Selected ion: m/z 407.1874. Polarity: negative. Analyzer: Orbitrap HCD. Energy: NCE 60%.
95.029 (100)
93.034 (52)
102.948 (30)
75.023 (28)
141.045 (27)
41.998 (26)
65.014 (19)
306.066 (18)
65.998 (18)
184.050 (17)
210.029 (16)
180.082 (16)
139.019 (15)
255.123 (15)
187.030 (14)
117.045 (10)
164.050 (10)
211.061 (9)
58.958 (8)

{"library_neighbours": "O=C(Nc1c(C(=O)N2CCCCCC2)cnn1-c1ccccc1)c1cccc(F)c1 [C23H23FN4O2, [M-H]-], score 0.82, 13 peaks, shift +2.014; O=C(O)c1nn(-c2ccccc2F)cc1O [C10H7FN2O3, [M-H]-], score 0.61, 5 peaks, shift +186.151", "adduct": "[M-H]-", "formula": "C23H25FN4O2", "fragments": "95.029 C6H4F-, 93.034 C6H5O-, 75.023 C6H3-", "diagnostic_ions": "41.998 = cyanate", "smiles": "CCCN(CCC)C(=O)c1cnn(-c2ccccc2)c1NC(=O)c1cccc(F)c1", "name": "5-{[(3-fluorophenyl)carbonyl]amino}-1-phenyl-N,N-dipropyl-1H-pyrazole-4-carboxamide"}
